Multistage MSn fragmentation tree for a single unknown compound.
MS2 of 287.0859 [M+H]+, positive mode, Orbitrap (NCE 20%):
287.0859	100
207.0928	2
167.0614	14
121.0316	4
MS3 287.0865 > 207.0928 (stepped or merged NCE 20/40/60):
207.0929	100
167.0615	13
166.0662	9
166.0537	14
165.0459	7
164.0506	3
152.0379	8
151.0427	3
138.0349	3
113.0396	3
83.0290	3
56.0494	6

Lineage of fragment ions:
C12H16FN2O3S+ -(CH4O2S)-> C11H12FN2O+
{"formula": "C12H15FN2O3S", "smiles": "CC(CS(C)(=O)=O)N(C)c1nc2c(F)cccc2o1", "name": "4-fluoro-N-(1-methanesulfonylpropan-2-yl)-N-methyl-1,3-benzoxazol-2-amine"}
